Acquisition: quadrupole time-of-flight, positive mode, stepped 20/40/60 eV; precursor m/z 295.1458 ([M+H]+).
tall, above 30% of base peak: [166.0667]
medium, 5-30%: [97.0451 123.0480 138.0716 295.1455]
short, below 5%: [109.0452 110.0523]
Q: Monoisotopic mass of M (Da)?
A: 294.1380
Q: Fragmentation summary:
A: 166.0667 C9H9FNO+; 138.0716 C8H9FN+; 123.0480 C7H6FN+; 109.0452 C7H6F+; 97.0451 C6H6F+
Q: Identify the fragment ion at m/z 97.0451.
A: C6H6F+
Q: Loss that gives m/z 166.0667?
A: C6H11NO2
Q: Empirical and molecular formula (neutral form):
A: C15H19FN2O3
Q: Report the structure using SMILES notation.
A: CC1CN(C(=O)c2ccc(N(C)C)cc2F)CC1C(=O)O
